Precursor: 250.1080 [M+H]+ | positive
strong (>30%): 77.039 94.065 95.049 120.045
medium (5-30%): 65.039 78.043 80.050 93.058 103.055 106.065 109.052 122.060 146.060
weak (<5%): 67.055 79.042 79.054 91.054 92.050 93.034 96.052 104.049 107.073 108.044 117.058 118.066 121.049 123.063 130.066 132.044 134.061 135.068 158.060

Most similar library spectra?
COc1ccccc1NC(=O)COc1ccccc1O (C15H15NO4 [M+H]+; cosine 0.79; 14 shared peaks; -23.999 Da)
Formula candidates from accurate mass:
C13H15NO4 (+2.5 ppm), C11H20FNS2 (-5.6 ppm), C7H16N5O3P (+6.6 ppm), C11H12FN5O (-7.5 ppm), C8H15F4NO3 (+7.7 ppm); 10 CHNOPSFCl formulas within 10 ppm
What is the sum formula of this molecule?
C13H15NO4
Formula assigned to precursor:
C13H16NO4+
Moieties:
carboxylic acid, lactam, benzene ring
Enter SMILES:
CCOc1ccccc1N1CC(C(=O)O)CC1=O
Instrument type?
Bruker timsTOF Pro 2
Collision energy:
60 eV
CCS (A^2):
151.4
